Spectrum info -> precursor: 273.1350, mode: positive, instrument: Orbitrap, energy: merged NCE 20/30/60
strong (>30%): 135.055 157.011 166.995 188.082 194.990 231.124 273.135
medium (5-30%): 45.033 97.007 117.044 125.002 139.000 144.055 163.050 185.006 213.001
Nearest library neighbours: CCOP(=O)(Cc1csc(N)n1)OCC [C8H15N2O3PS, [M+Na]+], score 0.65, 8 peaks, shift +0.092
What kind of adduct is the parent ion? [M+H]+
Formulas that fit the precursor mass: C6H18ClFN8O (+0.4 ppm), C14H16N4O2 (+1.5 ppm), C11H17FN4O3 (-2.7 ppm), C14H24OS2 (+3.2 ppm), C11H20ClF3N2 (+3.7 ppm); 10 CHNOPSFCl formulas within 5 ppm
What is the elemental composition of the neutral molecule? C14H16N4O2
Count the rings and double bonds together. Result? 9
